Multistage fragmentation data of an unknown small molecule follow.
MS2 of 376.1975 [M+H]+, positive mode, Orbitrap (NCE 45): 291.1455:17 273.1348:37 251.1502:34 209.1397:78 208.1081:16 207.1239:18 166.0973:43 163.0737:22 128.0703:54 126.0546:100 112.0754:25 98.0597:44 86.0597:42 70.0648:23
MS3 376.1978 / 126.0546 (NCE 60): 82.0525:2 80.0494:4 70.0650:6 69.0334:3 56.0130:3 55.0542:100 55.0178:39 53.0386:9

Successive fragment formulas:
C18H26N5O4+, minus C12H18N4O2 gives C6H8NO2+
1. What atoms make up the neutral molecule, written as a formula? C18H25N5O4
2. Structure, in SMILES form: COc1ccc(NC(=O)C2CCNC(=O)C2)c(N2CCN(C(C)=O)CC2)n1
